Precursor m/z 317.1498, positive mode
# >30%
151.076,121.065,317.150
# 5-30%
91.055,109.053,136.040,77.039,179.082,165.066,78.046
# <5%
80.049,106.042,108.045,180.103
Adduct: [M+H]+
Formula: C17H20N2O4
Diagnostic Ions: 121.065 = methoxybenzyl, 91.055 = benzyl/tropylium, 77.039 = phenyl
Smiles: COc1ccc(CN(C)C(=O)c2ccn(C)c(=O)c2)c(OC)c1
Instrument: Bruker timsTOF Pro 2
Collision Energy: stepped 20/40/60 eV
Ccs: 172.2
